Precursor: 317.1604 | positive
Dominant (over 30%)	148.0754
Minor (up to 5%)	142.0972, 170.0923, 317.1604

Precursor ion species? [M+H]+
What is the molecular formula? C16H20N4O3
Unsaturation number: 9
Deduced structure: COCCn1cc(NC(=O)C2NCCOc3ccccc32)cn1
Which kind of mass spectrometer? Orbitrap ID-X
CE: 20% (normalized)
